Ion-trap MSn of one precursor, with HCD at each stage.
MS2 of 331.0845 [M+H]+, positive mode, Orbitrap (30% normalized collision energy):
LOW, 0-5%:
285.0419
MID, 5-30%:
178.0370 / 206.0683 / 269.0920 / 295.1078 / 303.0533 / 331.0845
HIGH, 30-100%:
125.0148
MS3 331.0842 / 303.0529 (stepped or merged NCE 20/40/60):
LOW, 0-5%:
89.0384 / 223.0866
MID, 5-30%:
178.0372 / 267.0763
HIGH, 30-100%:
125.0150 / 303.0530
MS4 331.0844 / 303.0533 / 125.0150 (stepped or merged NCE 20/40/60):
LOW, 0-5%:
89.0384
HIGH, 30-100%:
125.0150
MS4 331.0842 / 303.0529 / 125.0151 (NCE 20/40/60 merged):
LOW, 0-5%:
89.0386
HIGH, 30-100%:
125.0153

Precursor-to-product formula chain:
C17H16ClN2O3+, minus C2H4 gives C15H12ClN2O3+, minus C8H6N2O3 gives C7H6Cl+
C17H16ClN2O3+, minus C2H4 gives C15H12ClN2O3+, minus C8H6N2O3 gives C7H6Cl+
Formula: C17H15ClN2O3
Molecular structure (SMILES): CCOC(=O)c1cn2cccc(OCc3ccc(Cl)cc3)c2n1
